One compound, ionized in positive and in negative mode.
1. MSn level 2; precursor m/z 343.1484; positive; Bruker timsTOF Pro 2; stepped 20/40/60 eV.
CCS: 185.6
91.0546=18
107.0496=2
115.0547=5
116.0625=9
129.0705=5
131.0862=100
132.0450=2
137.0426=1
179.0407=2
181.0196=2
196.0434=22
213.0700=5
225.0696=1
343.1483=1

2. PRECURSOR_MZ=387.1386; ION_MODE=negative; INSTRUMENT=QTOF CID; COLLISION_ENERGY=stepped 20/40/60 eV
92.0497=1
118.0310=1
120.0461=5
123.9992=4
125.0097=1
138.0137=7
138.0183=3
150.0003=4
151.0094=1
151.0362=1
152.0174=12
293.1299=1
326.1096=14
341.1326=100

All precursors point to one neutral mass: 342.1411 from 343.1484 as [M+H]+; 342.1404 from 387.1386 as [M+HCOO]-.
formula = C19H22N2O2S
fragments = from the [M+H]+ precursor, 196.0434 C9H10NO2S+; 131.0862 C10H11+; 116.0625 C9H8+; 115.0547 C9H7+; 91.0546 C7H7+
name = 3-[(2,3-dihydro-1H-inden-5-yl)methyl]-1-[(4-methanesulfinylphenyl)methyl]urea
smiles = c1cc(S(C)=O)ccc1CNC(=O)NCc1ccc2c(c1)CCC2
